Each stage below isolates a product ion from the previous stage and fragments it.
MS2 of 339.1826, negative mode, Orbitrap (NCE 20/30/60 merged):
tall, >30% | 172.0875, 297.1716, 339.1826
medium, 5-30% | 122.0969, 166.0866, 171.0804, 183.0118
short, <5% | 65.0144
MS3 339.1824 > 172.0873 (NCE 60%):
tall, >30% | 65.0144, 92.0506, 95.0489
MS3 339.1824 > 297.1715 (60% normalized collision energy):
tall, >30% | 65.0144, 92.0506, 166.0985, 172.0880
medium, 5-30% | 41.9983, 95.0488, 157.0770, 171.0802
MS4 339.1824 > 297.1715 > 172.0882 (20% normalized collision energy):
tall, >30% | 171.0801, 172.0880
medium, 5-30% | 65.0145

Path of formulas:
C19H23N4O2- -(C9H13NO2)-> C10H10N3-
C19H23N4O2- -(C2H2O)-> C17H21N4O- -(C7H11NO)-> C10H10N3-
{"adduct": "[M-H]-", "formula": "C19H24N4O2", "smiles": "c1ccccc1-n1nc(NC(=O)C2(NC(C)=O)CCCCC2)cc1C"}
